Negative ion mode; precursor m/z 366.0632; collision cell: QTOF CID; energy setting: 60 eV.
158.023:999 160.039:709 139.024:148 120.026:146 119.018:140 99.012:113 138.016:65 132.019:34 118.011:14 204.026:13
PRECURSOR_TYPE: [M-H]-. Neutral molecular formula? C14H16F3NO5S. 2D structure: O=C(O)c1cc(NS(=O)(=O)CCC2CCCO2)cc(C(F)(F)F)c1. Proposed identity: 3-[2-(oxolan-2-yl)ethanesulfonamido]-5-(trifluoromethyl)benzoic acid.
